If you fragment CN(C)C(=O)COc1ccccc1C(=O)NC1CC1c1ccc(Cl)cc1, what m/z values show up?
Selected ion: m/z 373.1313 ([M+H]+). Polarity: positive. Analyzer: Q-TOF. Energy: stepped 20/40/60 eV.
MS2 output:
+++ (30-100%): [206.082]
++ (5-30%): [86.060 116.062 135.045 151.031 178.087 373.131]
+ (0-5%): [115.055]
